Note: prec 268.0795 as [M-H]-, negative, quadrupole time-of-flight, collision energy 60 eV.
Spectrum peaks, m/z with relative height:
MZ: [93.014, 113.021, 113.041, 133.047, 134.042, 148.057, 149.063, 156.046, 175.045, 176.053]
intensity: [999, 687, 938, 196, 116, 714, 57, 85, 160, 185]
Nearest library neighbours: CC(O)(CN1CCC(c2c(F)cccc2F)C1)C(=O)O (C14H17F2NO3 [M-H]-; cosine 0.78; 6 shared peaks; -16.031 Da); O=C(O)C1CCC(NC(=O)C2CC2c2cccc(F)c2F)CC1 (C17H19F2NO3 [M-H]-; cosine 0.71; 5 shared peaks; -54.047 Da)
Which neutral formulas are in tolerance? C13H13F2NO3 (+1.6 ppm), C8H11N7O4 (-1.8 ppm), C10H20ClNO3S (+5.7 ppm), C9H20NO4PS (+6.4 ppm), C11H10F3N5 (-7.6 ppm); 22 CHNOPSFCl formulas within 10 ppm
From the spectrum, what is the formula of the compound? C13H13F2NO3
Label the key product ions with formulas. 148.057 C9H7FN-, 113.021 C6H3F2-, 93.014 C6H2F-
Rings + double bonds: 7
Resolved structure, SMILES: N(CCC(=O)O)C(=O)C1CC1c1cc(F)ccc1F
